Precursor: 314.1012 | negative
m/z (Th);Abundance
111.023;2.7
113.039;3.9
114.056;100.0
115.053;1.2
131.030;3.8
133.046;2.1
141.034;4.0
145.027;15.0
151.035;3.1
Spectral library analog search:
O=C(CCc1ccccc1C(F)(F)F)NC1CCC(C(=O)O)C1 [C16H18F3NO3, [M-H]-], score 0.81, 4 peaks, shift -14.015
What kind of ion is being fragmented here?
[M-H]-
MolecularFormula:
C15H16F3NO3
Key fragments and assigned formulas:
151.035 C9H5F2-, 145.027 C7H4F3-, 141.034 C10H5O-, 131.030 C9H4F-, 114.056 C5H8NO2-, 113.039 C9H5-
Predicted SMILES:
O=C(O)C1CCCN1C(=O)CCc1ccc(C(F)(F)F)cc1
Instrument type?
Bruker timsTOF Pro 2
Energy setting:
60 eV
CCS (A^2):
242.5
